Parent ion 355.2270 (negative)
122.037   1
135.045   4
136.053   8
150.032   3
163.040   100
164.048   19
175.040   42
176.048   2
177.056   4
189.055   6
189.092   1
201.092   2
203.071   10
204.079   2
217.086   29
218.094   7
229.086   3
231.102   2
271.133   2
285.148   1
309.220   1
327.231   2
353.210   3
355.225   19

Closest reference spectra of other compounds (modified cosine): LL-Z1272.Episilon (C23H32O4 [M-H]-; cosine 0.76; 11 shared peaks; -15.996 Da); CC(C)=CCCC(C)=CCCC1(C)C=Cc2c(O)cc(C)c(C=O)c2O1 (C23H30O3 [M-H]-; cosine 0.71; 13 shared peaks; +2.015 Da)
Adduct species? [M-H]-
Top-ranked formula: C23H32O3
Assign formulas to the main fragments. 217.086 C13H13O3-, 203.071 C12H11O3-, 164.048 C9H8O3-, 163.040 C9H7O3-, 136.053 C8H8O2-
Compound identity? Ilicicolin B
What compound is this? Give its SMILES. CC(C)=CCCC(C)=CCCC(C)=CCc1c(O)cc(C)c(C=O)c1O
Biological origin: Neonectria coccinea, Nectria selenosporii, Albatrellus ovinus
MS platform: Orbitrap ID-X
Energy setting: NCE 45
